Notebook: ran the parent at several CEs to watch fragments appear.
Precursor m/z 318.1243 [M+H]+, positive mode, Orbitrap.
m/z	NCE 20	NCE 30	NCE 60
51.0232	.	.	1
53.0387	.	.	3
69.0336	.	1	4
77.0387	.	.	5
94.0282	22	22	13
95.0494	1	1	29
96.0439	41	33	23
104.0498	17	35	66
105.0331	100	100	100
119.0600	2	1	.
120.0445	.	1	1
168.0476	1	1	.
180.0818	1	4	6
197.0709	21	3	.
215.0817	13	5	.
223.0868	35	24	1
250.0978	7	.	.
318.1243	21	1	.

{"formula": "C19H15N3O2", "smiles": "O=C(NN=C(N=Cc1ccco1)c1ccccc1)c1ccccc1"}
